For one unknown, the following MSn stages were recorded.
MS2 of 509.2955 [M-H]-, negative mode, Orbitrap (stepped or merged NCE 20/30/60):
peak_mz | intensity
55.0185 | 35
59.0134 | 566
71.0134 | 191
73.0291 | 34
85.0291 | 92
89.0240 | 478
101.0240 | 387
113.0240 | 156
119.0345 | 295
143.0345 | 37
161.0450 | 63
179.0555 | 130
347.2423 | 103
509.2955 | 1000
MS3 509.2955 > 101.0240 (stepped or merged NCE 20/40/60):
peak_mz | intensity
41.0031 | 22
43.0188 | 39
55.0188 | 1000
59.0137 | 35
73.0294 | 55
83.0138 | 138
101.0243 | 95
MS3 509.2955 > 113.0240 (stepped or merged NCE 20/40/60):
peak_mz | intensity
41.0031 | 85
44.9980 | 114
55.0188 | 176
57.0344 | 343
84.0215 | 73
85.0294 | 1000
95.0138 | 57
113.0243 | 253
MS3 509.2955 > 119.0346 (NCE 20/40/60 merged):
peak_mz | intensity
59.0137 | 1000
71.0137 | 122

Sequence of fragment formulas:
C24H45O11- -(C20H40O8)-> C4H5O3-
C24H45O11- -(C19H40O8)-> C5H5O3-
C24H45O11- -(C20H38O7)-> C4H7O4-
1. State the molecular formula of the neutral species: C24H46O11
2. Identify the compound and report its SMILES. CCCCCCCCCCCCOC1OC(CO)C(OC2OC(CO)C(O)C(O)C2O)C(O)C1O
